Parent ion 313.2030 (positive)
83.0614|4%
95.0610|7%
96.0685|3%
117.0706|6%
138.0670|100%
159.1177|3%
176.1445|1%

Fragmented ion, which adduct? [M+H]+. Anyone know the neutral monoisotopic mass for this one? 312.1950. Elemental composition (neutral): C18H24N4O. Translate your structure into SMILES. Cn1cncc1CNC(=O)N1CC(C)(C)CC1c1ccccc1. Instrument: Bruker timsTOF Pro 2. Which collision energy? 40 eV. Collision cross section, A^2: 179.8.
